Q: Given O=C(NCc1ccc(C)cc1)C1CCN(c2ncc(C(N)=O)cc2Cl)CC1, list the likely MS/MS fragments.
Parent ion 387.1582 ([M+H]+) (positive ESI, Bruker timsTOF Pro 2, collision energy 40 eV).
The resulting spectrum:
105.0703 , 1.00 = C8H9+
184.0278 , 0.89 = C7H7ClN3O+
266.0699 , 0.29 = C12H13ClN3O2+
238.0747 , 0.26 = C11H13ClN3O+
210.0434 , 0.14 = C9H9ClN3O+
248.0590 , 0.08 = C12H11ClN3O+
236.0591 , 0.07 = C11H11ClN3O+
77.0396 , 0.05 = C6H5+
172.0278 , 0.05 = C6H7ClN3O+
79.0551 , 0.04 = C6H7+
103.0548 , 0.04 = C8H7+
222.0441 , 0.02 = C10H9ClN3O+
95.0496 , 0.02 = C6H7O+
CCS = 195.3
